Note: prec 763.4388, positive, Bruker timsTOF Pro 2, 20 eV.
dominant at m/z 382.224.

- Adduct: [2M+H]+
- What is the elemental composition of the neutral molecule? C21H27N5O2
- Which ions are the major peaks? 382.224 C21H28N5O2+
